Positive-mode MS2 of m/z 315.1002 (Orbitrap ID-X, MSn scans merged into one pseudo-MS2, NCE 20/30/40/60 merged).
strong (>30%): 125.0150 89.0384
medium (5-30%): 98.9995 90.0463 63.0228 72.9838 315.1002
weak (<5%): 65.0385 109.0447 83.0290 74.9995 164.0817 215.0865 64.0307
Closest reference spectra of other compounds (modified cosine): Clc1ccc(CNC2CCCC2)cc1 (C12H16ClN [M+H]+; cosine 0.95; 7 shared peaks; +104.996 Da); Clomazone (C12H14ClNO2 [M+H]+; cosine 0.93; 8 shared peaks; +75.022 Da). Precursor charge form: [M+H]+. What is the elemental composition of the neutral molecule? C16H15ClN4O. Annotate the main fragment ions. 125.0150 C7H6Cl+; 90.0463 C7H6+; 89.0384 C7H5+. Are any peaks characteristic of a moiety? 125.0150 = chlorobenzyl. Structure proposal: CCc1cc(C(=O)NCc2ccccc2Cl)nc2ccnn12.
